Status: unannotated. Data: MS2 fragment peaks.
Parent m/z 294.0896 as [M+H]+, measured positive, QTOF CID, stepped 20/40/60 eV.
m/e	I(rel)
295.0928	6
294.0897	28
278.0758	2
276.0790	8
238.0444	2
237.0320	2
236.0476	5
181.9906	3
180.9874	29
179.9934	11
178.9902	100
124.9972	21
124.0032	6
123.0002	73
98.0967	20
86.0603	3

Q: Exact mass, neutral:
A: 293.0819
Q: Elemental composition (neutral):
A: C15H16ClNO3
Q: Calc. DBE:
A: 8
Q: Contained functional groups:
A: amide; benzene ring; morpholine; furan; aryl chloride
Q: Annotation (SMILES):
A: CC1CN(C(=O)c2cc3cc(Cl)ccc3o2)CC(C)O1
Q: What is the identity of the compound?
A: 4-(5-chloro-1-benzofuran-2-carbonyl)-2,6-dimethylmorpholine
